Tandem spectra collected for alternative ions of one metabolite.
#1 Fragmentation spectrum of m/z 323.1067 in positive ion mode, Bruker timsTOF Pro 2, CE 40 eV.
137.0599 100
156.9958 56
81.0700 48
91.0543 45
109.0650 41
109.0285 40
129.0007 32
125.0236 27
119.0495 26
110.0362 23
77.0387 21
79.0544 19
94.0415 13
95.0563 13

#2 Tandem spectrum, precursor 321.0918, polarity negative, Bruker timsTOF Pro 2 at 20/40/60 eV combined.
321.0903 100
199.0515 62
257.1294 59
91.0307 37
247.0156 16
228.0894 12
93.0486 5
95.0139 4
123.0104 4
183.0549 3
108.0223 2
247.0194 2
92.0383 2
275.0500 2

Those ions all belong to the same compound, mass 322.0994 from 323.1067 as [M+H]+; 322.0991 from 321.0918 as [M-H]-.
1. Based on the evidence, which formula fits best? C15H18N2O4S
2. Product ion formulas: from the [M-H]- precursor, 91.0307 C5H3N2-
3. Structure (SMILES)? CCOc1ccc(OCC)c(S(=O)(=O)Nc2ccccn2)c1
